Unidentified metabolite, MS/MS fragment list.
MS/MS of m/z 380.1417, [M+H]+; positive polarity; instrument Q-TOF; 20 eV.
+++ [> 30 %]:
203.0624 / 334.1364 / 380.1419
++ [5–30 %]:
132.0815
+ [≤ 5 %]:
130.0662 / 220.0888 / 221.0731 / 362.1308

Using [M+H]+, the arithmetic 380.1417 - 1.0073 gives 379.1344 Da for M.
Of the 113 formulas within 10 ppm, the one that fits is C21H18FN3O3 (+3.2 ppm, RDBE 14).
Explaining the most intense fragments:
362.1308 C21H17FN3O2+, loss of water (H2O)
334.1364 C20H17FN3O+, loss of formic acid (or H2O + CO) (CH2O2)
203.0624 C11H8FN2O+, loss of C10H11NO2
Fragment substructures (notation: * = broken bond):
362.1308 *C(=O)C1Cc2ccccc2CN1C(=O)c1ccn(-c2ccc(F)cc2C)n1
334.1364 *C1Cc2ccccc2CN1C(=O)c1ccn(-c2ccc(F)cc2C)n1
203.0624 *C(=O)c1ccn(-c2ccc(F)cc2C)n1
Here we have 2-[1-(4-fluoro-2-methylphenyl)-1H-pyrazole-3-carbonyl]-1,2,3,4-tetrahydroisoquinoline-3-carboxylic acid, C21H18FN3O3, whose SMILES is Cc1cc(F)ccc1-n1ccc(C(=O)N2Cc3ccccc3CC2C(=O)O)n1.
